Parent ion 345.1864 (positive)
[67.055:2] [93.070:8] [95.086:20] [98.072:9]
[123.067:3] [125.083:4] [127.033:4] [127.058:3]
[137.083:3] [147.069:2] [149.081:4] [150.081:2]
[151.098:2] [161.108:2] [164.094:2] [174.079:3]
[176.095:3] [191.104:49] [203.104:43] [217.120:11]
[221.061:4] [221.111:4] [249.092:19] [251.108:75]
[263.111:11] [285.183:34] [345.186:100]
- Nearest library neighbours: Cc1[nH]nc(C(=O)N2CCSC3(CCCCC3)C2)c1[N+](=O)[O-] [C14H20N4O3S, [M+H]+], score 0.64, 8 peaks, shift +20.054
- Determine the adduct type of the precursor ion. [M+H]+
- Neutral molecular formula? C17H24N6S
- Resolved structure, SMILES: Cc1cc(N)n(-c2cc(N3CCSC4(CCCCC4)C3)ncn2)n1
- What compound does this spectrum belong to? 3-methyl-1-(6-{1-thia-4-azaspiro[5.5]undecan-4-yl}pyrimidin-4-yl)-1H-pyrazol-5-amine
- Which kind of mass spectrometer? Bruker timsTOF Pro 2
- Energy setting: 40 eV
- CCS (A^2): 186.3
